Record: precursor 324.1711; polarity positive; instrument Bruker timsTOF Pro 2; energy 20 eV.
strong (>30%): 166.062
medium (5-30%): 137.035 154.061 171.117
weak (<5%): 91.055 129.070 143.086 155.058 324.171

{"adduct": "[M+H]+", "fragments": "171.117 C13H15+; 166.062 C7H8N3O2+; 154.061 C6H8N3O2+; 137.035 C6H5N2O2+; 129.070 C10H9+", "formula": "C19H21N3O2", "rdbe": "11", "groups": "amide; methoxy; benzene ring", "smiles": "COc1ccc(C(=O)N2CC3(CCCC3)C2c2ccccc2)nn1"}
